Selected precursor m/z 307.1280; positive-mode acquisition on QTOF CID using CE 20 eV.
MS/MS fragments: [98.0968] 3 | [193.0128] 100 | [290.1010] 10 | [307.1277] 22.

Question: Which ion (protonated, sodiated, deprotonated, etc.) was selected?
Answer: [M+H]+
Question: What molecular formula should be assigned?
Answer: C16H19FN2OS
Question: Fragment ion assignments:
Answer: 290.1010 C16H17FNOS+; 193.0128 C10H6FOS+
Question: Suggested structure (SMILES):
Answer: Cc1c(C(=O)N2CCC(N)CC2C)sc2cccc(F)c12
